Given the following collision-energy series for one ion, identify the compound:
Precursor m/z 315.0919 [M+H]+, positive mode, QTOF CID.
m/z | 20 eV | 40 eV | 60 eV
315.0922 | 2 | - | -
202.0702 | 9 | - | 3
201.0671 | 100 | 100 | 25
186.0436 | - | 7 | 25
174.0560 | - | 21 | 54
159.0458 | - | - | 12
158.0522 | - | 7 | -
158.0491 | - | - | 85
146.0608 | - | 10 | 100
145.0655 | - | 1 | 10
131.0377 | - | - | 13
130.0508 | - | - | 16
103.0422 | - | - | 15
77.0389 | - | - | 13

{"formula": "C15H14N4O2S", "smiles": "COc1ccc(-c2n[nH]cc2C(=O)NCc2cscn2)cc1"}
